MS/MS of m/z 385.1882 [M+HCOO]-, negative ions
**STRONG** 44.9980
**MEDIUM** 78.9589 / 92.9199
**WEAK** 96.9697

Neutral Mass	340.1899
Formula	C19H24N4O2
Class	Benzenoids / Phenol ethers
Smiles	N=C(N)c1ccc(OCCCCCOc2ccc(C(=N)N)cc2)cc1
Name	pentamidine
Instrument	Orbitrap ID-X
Collision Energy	NCE 60%
